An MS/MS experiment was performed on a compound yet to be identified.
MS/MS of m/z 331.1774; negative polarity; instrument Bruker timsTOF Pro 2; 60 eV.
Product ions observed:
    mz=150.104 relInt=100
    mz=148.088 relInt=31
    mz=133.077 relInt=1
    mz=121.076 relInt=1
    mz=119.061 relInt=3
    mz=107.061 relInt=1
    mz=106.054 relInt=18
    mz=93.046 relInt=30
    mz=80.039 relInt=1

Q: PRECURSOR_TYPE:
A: [M-H]-
Q: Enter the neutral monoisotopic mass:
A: 332.1848
Q: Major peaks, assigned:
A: 150.104 C8H12N3-; 148.088 C8H10N3-; 106.054 C6H6N2-; 93.046 C5H5N2-
Q: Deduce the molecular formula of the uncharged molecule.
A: C17H24N4O3
Q: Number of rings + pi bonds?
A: 8
Q: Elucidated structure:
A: C(COC)(NC(=O)N1CCC(c2c[nH]cn2)CC1)c1ccc(C)o1
Q: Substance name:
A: 4-(1H-imidazol-4-yl)-N-[2-methoxy-1-(5-methylfuran-2-yl)ethyl]piperidine-1-carboxamide
